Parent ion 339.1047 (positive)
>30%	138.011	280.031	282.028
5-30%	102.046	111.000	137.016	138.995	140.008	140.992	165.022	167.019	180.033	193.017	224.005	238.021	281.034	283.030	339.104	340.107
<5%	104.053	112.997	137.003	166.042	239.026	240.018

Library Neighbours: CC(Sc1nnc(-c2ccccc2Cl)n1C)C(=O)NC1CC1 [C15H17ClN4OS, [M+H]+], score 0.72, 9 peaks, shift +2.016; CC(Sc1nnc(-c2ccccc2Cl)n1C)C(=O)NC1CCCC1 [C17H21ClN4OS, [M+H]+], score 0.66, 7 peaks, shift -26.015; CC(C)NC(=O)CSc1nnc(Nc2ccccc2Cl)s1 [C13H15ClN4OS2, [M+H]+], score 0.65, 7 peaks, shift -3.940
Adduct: [M+H]+
Neutral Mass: 338.0968
Candidate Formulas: C14H17F3O6 (-0.9 ppm), C15H25Cl2O2P (+1.5 ppm), C15H19ClN4OS (+1.8 ppm), C20H16ClFN2 (-3.5 ppm), C10H11FN10O3 (-7.5 ppm); 90 CHNOPSFCl formulas within 10 ppm
Formula: C15H19ClN4OS
Smiles: CCCNC(=O)CSc1nnc(-c2cccc(Cl)c2)n1CC
Name: 2-{[5-(3-chlorophenyl)-4-ethyl-4H-1,2,4-triazol-3-yl]sulfanyl}-N-propylacetamide
Instrument: Bruker timsTOF Pro 2
Collision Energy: stepped 20/40/60 eV
Ccs: 184.0
